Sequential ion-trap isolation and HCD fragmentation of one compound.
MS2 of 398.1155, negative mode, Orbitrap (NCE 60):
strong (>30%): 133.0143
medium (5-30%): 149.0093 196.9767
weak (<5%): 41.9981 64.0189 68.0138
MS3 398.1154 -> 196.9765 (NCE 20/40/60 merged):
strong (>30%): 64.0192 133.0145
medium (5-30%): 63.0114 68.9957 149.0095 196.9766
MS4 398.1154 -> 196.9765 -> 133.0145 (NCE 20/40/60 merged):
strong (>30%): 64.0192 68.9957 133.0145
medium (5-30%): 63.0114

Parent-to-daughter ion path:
C18H19F3N3O2S- -(C13H17N2)-> C5H2F3NO2S- -(O2S)-> C5H2F3N-
Adduct: [M-H]-
Formula: C18H20F3N3O2S
Smiles: N1(C)CCC2C(C1)c1cc(C)ccc1N2S(=O)(=O)c1c[nH]c(C(F)(F)F)c1
